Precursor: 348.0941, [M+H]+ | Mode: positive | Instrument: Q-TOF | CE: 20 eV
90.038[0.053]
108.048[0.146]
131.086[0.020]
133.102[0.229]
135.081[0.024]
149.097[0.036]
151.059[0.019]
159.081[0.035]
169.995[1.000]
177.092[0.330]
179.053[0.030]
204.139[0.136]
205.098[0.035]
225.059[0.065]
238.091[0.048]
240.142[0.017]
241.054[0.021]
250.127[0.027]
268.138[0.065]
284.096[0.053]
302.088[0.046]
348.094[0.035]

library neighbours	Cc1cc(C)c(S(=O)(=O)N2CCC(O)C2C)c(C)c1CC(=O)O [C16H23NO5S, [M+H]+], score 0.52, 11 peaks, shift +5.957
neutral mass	347.0861
formula	C14H21NO5S2
fragments	225.059 C11H13O3S+; 177.092 C11H13O2+; 169.995 C3H8NO3S2+; 133.102 C10H13+; 108.048 C3H10NOS+
groups	carboxylic acid, sulfonamide, benzene ring
smiles	Cc1cc(C)c(S(=O)(=O)NCCS(C)=O)c(C)c1CC(=O)O
